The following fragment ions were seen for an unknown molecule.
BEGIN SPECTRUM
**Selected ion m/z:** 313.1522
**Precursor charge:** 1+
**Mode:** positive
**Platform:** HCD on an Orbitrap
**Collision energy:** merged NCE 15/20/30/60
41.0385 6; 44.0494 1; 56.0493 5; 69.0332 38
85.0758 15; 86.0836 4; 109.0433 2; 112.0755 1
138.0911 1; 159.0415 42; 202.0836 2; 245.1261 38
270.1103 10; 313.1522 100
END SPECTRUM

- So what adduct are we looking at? [M+H]+
- MolecularFormula: C16H19F3N2O
- Assigned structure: O=C(C1CC1)N1CCN(Cc2ccc(C(F)(F)F)cc2)CC1
- Library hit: 1-cyclopropanecarbonyl-4-{[4-(trifluoromethyl)phenyl]methyl}piperazine
